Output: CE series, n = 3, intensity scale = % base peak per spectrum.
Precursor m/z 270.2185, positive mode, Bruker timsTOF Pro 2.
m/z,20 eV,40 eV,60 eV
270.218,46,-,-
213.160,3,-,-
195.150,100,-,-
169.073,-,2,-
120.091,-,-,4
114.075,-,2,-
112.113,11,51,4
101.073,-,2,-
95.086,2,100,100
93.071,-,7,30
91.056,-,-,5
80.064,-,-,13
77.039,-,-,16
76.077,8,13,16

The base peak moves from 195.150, C11H19N2O+, at the lowest energy to 95.086, C7H11+, at the highest.
Q: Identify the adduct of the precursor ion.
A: [M+H]+
Q: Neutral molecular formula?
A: C14H27N3O2
Q: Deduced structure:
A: CN(CCO)C1(CNC(=O)NC2CC2)CCCCC1
